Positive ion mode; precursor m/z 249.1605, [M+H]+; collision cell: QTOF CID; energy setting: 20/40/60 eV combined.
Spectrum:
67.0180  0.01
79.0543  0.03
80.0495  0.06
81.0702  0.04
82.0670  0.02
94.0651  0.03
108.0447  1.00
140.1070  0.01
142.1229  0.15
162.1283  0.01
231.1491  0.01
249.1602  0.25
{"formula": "C14H20N2O2", "smiles": "Cc1[nH]ccc1C(=O)N1CCOC2(CCCC2)C1", "name": "9-(2-methyl-1H-pyrrole-3-carbonyl)-6-oxa-9-azaspiro[4.5]decane"}
